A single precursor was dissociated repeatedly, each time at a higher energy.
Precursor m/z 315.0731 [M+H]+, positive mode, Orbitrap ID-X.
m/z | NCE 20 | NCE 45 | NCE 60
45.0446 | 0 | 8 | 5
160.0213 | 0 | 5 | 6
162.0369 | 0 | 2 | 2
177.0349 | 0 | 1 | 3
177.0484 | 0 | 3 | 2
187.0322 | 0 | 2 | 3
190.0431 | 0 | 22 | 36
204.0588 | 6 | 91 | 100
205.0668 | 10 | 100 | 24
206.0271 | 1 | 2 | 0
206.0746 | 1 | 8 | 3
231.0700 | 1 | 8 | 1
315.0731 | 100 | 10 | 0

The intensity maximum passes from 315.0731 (C15H15N4S2+) at low energy to 204.0588 (C10H10N3S+) at high energy.
Formula	C15H14N4S2
Smiles	C(=NNc1ncnc2sc3c(c12)CCCC3)c1cccs1
